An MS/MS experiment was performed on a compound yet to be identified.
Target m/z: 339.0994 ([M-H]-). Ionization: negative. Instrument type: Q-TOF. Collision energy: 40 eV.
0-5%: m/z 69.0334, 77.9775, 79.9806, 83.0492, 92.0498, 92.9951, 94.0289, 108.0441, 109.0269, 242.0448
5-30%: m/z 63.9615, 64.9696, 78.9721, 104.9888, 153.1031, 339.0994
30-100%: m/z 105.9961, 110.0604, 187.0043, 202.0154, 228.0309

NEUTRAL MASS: 340.1068
PRECURSOR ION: C13H18F3N2O3S-
FRAGMENTS: 228.0309 C7H9F3NO2S-, 202.0154 C5H7F3NO2S-, 105.9961 C2H4NO2S-
FORMULA: C13H19F3N2O3S
RDBE: 4
GROUPS: sulfonamide; trifluoromethyl
SMILES: Cc1noc(C)c1CC(C)NS(=O)(=O)CC1(C(F)(F)F)CC1
